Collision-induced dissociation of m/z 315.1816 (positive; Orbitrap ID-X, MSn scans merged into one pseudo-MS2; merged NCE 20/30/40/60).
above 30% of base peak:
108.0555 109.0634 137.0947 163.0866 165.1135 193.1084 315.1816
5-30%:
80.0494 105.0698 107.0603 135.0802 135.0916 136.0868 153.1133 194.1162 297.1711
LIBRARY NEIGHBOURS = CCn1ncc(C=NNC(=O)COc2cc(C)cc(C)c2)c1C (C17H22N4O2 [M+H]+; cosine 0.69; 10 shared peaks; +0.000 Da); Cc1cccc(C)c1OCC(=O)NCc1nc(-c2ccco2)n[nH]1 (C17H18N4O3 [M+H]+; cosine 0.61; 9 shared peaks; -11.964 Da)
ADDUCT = [M+H]+
CANDIDATE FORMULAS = C17H22N4O2 (+0.2 ppm), C12H23ClN8 (+2.9 ppm), C14H23FN4O3 (-3.5 ppm); 14 CHNOPSFCl formulas within 5 ppm
FORMULA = C17H22N4O2
FRAGMENTS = 165.1135 C8H13N4+; 163.0866 C9H11N2O+; 137.0947 C7H11N3+; 109.0634 C5H7N3+; 108.0555 C5H6N3+
SMILES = CCn1cc(C=NNC(=O)COc2cccc(C)c2C)c(C)n1
